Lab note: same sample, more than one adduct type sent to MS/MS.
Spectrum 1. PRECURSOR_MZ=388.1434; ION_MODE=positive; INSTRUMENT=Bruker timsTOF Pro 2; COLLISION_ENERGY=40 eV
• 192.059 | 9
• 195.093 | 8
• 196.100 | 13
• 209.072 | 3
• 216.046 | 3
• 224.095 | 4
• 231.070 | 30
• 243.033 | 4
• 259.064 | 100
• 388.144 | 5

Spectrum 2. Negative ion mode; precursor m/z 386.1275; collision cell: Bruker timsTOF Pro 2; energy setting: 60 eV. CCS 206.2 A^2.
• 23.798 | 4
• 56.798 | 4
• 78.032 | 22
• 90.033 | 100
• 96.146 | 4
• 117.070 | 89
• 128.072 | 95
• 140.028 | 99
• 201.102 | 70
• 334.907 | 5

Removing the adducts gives 387.1361 from 388.1434 as [M+H]+, 387.1348 from 386.1275 as [M-H]-.
formula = C20H22ClN3O3
fragments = from the [M+H]+ precursor, 259.064 C14H12ClN2O+, 243.033 C13H8ClN2O+, 231.070 C13H12ClN2+
smiles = Cc1ccc(-n2ncc(C(=O)N3CCC(C(=O)O)CC3)c2C2CC2)cc1Cl
